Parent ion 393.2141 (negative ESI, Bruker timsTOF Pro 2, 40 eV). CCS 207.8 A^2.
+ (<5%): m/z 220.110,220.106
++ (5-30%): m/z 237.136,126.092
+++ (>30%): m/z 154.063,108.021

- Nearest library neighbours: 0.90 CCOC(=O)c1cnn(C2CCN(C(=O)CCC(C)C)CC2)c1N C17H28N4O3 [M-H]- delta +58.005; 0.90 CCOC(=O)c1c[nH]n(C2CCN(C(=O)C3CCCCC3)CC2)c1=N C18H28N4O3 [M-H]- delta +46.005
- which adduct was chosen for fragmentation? [M+HCOO]-
- Formula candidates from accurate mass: C18H28N4O3 (-0.7 ppm), C13H29ClN8O (+1.8 ppm), C18H33FO3S (+7.0 ppm), C16H25FN8 (-7.8 ppm), C14H32N6S2 (+8.4 ppm); 20 CHNOPSFCl formulas within 10 ppm
- What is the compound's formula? C18H28N4O3
- Structure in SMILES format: CCOC(=O)c1c[nH]n(C2CCN(C(=O)CC3CCCC3)CC2)c1=N
